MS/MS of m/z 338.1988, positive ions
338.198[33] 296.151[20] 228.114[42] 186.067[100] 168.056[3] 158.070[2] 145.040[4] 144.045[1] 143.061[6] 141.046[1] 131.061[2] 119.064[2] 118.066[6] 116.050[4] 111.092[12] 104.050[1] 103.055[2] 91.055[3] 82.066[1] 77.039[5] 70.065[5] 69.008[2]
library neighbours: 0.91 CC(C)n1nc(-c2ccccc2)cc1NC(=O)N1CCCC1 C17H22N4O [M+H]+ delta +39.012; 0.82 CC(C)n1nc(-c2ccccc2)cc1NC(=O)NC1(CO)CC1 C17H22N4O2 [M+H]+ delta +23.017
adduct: [M+H]+
formula: C19H23N5O
fragments: 296.151 C16H18N5O+, 228.114 C13H14N3O+, 186.067 C10H8N3O+, 168.056 C10H6N3+, 143.061 C9H7N2+, 111.092 C6H11N2+, 77.039 C6H5+, 70.065 C4H8N+
smiles: CC(C)n1nc(-c2ccccc2)cc1NC(=O)N(CCC#N)C1CC1
instrument: Bruker timsTOF Pro 2
collision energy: stepped 20/40/60 eV
ccs: 186.1
